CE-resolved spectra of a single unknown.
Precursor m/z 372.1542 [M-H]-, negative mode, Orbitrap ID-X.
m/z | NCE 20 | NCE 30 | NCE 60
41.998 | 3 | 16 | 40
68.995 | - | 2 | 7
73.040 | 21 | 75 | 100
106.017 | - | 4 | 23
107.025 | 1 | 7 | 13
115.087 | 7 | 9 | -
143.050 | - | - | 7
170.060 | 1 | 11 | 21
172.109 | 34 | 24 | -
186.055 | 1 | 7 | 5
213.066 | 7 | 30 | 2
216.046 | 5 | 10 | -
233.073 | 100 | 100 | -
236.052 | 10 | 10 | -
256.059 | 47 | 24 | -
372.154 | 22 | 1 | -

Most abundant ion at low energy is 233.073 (C12H10FN2O2-); at high energy it is 73.040 (C2H5N2O-).
Fragments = 256.059 C12H9F3NO2-, 233.073 C12H10FN2O2-, 213.066 C12H9N2O2-, 172.109 C7H14N3O2-, 170.060 C11H8NO-, 107.025 C5H3N2O-, 106.017 C5H2N2O-, 73.040 C2H5N2O-
Formula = C17H22F3N3O3
Smiles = CC(C)(C)NC(=O)NC(=O)CNC1Cc2ccccc2OC1C(F)(F)F
